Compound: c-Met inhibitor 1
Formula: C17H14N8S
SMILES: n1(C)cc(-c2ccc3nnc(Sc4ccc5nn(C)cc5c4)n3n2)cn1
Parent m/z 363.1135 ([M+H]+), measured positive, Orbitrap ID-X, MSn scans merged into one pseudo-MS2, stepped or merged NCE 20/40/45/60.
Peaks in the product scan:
> 30 %: m/z 119.0604 [C7H7N2+] / 132.0683 [C8H8N2+] / 163.0326 [C8H7N2S+] / 201.0661
5–30 %: m/z 89.0386 / 131.0604 [C8H7N2+] / 158.0476 / 159.0667
